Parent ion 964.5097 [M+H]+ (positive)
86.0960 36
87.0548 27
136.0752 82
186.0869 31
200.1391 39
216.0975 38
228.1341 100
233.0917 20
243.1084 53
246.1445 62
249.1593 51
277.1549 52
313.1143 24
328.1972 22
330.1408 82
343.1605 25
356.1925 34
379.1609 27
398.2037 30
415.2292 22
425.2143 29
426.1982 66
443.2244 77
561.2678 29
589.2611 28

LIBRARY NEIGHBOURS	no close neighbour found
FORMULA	C43H69N11O14
FRAGMENTS	246.1445 C10H20N3O4+, 228.1341 C10H18N3O3+, 136.0752 C8H10NO+
SMILES	CC(C)CC(NC(=O)C(CC(N)=O)NC(=O)C(CC(C)C)NC(=O)C(CC(N)=O)NC(=O)C(C)NC(=O)CNC(=O)C(CO)NC(=O)C(CC(C)C)NC(=O)C(N)Cc1ccc(O)cc1)C(=O)O
NAME	Carcinoembryonic Antigen CEA
INSTRUMENT	Orbitrap ID-X
COLLISION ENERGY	NCE 30%
